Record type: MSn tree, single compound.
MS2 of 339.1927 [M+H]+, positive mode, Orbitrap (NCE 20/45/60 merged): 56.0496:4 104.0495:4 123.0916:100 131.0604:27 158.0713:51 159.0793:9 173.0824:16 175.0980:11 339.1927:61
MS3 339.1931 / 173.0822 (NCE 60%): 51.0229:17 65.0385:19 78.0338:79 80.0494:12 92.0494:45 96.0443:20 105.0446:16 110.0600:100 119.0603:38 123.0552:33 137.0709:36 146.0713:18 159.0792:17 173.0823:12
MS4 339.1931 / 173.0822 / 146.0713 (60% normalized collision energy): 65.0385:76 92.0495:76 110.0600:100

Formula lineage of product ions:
C18H23N6O+, minus C9H14N2O gives C9H9N4+, minus CHN gives C8H8N3+
What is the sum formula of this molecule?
C18H22N6O
Elucidated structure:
Cc1nn(C)c(C)c1CCC(=O)NCc1ccc(-n2ccnc2)nc1
